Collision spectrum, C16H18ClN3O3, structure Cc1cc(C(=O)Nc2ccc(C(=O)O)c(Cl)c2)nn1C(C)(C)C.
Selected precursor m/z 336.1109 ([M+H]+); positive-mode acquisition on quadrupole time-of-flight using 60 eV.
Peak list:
++ (5 to 30%)	90.034,93.057,98.999,126.011,154.005
+++ (over 30%)	109.040
